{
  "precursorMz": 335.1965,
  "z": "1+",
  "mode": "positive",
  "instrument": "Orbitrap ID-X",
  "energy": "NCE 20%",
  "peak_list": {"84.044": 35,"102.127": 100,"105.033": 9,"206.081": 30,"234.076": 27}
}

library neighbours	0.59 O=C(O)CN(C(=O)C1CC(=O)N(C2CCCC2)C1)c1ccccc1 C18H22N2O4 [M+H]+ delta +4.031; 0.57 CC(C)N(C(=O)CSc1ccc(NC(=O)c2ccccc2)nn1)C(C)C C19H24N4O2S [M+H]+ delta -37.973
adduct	[M+H]+
formula	C18H26N2O4
fragments	234.076 C12H12NO4+, 206.081 C11H12NO3+, 105.033 C7H5O+, 102.127 C6H16N+, 84.044 C4H6NO+
diagnostic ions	105.033 = benzoyl
class	Organic acids and derivatives > Carboxylic acids and derivatives > Amino acids, peptides, and analogues
smiles	c1cccc(C(=O)NC(CCC(=O)O)C(=O)N(CCC)CCC)c1
name	proglumide
